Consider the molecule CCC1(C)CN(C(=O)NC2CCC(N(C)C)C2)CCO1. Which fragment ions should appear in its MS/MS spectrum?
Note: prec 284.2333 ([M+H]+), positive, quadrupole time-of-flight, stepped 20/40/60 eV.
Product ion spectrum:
112.1130	8
130.1236	14
155.1190	100
173.1292	2
284.2337	86
